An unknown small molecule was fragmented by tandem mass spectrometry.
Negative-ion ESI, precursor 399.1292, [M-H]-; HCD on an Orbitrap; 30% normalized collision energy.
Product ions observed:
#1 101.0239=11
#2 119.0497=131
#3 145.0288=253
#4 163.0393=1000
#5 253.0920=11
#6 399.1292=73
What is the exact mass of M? 400.1369
Which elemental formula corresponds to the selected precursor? C18H23O10-
Identify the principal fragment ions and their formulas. 163.0393 C9H7O3-, 145.0288 C9H5O2-, 119.0497 C8H7O-
The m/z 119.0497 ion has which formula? C8H7O-
What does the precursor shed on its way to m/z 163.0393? C9H16O7
Are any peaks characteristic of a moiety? 163.0393 = coumarate
Which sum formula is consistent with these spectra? C18H24O10
Degrees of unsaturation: 7
Q: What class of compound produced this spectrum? Lipids and lipid-like molecules > Glycerolipids
Detected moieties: ester; phenol; alcohol; glycoside; benzene ring
Molecule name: Regaloside A
What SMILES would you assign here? O=C(C=Cc1ccc(O)cc1)OCC(O)COC1OC(CO)C(O)C(O)C1O
Producer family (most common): Liliaceae
